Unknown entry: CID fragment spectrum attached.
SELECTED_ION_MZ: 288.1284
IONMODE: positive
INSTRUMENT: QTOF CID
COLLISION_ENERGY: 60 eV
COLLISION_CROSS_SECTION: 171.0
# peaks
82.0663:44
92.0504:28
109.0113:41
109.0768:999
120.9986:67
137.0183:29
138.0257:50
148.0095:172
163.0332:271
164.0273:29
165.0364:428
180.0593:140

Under [M+H]+, neutral M equals 288.1284 - 1.0073 = 287.1211 Da.
My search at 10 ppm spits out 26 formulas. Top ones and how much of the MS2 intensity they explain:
C11H18FN5OS -1.7 ppm, 99%
C14H17N5S +2.3 ppm, 99%
C13H19ClFN3O +3.7 ppm, 93%
C12H19FN3O2P +4.3 ppm, 92%
C11H15F2N5O2 +6.1 ppm, 92%
Candidate C14H17N5S preferred (+2.3 ppm, RDBE 9); candidates such as C11H18FN5OS achieve the same coverage only with more heteroatom kinds.
Explained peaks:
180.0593 C8H10N3S+, loss of C6H8N2
165.0364 C7H7N3S+, loss of C7H11N2
163.0332 C8H7N2S+, loss of C6H11N3
148.0095 C7H4N2S+, loss of C7H14N3
109.0768 C6H9N2+, loss of C8H9N3S
Pieces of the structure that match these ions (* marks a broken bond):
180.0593 *Nc1ncnc2sc(CC)cc12
163.0332 *c1ncnc2sc(CC)cc12
148.0095 *Cc1cc2c(*)ncnc2s1
109.0768 *Cc1[nH]nc(C)c1C
Structure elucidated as CCc1cc2c(NCc3[nH]nc(C)c3C)ncnc2s1; its formula is C14H17N5S.
